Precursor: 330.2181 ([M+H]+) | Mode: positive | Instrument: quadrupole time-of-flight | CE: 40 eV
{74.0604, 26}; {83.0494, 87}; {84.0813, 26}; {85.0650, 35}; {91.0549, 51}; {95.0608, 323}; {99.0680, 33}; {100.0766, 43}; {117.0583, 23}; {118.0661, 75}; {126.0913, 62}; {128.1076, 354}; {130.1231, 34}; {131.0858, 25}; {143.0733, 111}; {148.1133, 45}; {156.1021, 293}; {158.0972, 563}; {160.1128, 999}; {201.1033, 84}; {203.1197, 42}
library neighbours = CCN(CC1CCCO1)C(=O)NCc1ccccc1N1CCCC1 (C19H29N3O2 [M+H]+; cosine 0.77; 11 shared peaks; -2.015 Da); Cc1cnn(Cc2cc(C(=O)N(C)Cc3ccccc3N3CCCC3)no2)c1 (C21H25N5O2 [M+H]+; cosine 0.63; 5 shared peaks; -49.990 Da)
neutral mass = 329.2103
candidate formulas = C12H27N9S (-0.6 ppm), C19H27N3O2 (+1.5 ppm), C14H28ClN7 (+4.1 ppm), C13H29F2N3O4 (-5.4 ppm); 19 CHNOPSFCl formulas within 10 ppm
formula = C19H27N3O2
fragments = 160.1128 C11H14N+, 156.1021 C8H14NO2+, 128.1076 C7H14NO+, 95.0608 C5H7N2+, 83.0494 C5H7O+
smiles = C(C(=O)NC1CCC(C(=O)Nc2ccncc2)CC1)C1CCCC1
name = 4-(2-cyclopentylacetamido)-N-(pyridin-4-yl)cyclohexane-1-carboxamide
